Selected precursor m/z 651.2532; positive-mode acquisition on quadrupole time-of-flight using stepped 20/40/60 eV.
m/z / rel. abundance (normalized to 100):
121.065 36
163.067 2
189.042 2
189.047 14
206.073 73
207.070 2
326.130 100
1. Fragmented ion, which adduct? [2M+H]+
2. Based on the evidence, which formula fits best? C18H16FN3O2
3. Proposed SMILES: CC(NC(=O)c1c[nH]nc1-c1ccccc1F)c1cccc(O)c1
